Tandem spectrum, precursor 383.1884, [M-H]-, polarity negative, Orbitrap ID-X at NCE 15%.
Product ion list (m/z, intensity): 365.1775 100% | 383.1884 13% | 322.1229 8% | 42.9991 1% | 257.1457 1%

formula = C19H25BN4O4
fragments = 365.1775 C19H22BN4O3-
neutral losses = H2O (water) to 365.1775
smiles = CC(C)CC(NC(=O)C(Cc1ccccc1)NC(=O)c1cnccn1)B(O)O
name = Bortezomib
